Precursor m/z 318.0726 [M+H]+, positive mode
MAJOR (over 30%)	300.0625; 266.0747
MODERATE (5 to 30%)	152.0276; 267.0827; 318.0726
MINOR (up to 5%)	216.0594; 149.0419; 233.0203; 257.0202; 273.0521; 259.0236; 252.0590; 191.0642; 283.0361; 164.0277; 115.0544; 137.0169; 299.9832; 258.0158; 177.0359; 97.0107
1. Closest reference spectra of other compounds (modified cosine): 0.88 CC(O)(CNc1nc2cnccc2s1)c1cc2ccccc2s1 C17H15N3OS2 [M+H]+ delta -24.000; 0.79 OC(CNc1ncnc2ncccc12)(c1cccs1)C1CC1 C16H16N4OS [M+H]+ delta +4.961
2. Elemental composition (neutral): C15H15N3OS2
3. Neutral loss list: H2O (water) to 300.0625
4. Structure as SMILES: OC(CNc1nc2cnccc2s1)(c1cccs1)C1CC1
5. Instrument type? Orbitrap ID-X
6. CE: 30% (normalized)
